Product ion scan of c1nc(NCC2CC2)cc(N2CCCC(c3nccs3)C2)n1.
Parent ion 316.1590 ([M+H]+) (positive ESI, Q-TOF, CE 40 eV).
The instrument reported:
Strong (> 30 %) at m/z 152.0535; 262.1130; 316.1599.
Medium (5–30 %) at m/z 137.0295; 165.1146; 177.1141; 231.1612.
